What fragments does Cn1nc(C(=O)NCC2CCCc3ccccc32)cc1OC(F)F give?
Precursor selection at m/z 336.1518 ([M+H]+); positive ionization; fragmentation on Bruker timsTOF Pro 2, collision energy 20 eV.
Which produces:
ABUNDANT (above 30% of base peak): 145.102, 336.153 [C17H20F2N3O2+] | LESS ABUNDANT (5-30%): 175.032 [C6H5F2N2O2+], 192.059 [C6H8F2N3O2+] | LOW ABUNDANCE (below 5%): 117.070 [C9H9+]
Ion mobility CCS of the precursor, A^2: 174.1
